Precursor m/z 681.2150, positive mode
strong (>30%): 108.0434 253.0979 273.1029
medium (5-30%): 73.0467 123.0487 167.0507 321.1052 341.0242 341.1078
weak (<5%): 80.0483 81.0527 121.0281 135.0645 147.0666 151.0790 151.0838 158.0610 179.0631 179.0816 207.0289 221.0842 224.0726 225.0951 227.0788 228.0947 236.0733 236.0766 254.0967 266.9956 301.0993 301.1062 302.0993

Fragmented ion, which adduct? [2M+H]+. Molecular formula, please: C16H15F3N2O3. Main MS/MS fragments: 273.1029 C15H14FN2O2+, 108.0434 C6H6NO+. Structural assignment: CC(Oc1ccccc1C(F)(F)F)C(=O)NCc1ccnc(O)c1. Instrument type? Bruker timsTOF Pro 2. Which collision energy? 60 eV. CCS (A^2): 235.1.
